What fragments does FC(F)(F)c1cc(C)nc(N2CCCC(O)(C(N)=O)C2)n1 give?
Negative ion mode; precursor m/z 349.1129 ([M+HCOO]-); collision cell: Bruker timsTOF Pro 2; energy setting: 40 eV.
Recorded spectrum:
mz,intensity,formula
176.044,15,C6H5F3N3-
190.061,8,C9H8N3O2-
258.086,100,C11H11F3N3O-
285.091,3,
285.098,11,C12H12F3N4O-
303.107,3,C12H14F3N4O2-
303.115,2,
